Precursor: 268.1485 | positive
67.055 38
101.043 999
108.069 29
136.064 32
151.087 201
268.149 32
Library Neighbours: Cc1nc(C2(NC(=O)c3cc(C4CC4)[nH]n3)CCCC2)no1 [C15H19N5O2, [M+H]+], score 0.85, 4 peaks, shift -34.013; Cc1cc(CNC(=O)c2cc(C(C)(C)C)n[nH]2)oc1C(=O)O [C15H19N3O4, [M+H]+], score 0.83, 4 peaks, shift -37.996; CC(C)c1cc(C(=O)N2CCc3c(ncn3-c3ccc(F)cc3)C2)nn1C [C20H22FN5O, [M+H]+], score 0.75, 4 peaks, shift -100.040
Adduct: [M+H]+
Neutral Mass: 267.1405
Candidate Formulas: C13H21N3OS (+2.6 ppm), C11H26NO2PS (-3.6 ppm), C15H22ClNO (+8.4 ppm); 13 CHNOPSFCl formulas within 10 ppm
Formula: C13H21N3OS
Precursor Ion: C13H22N3OS+
Fragments: 151.087 C8H11N2O+, 136.064 C7H8N2O+, 101.043 C5H9S+, 67.055 C5H7+
Smiles: CC(C)c1cc(C(=O)NCC2CCCS2)nn1C
Name: 1-methyl-5-(propan-2-yl)-N-[(thiolan-2-yl)methyl]-1H-pyrazole-3-carboxamide
Instrument: Bruker timsTOF Pro 2
Collision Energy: 20/40/60 eV combined
Ccs: 166.2
